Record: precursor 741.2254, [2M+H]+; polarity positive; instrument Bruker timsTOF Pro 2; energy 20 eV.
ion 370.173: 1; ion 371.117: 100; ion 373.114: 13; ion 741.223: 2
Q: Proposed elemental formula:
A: C20H19ClN2O3
Q: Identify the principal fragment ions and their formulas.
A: 371.117 C20H20ClN2O3+
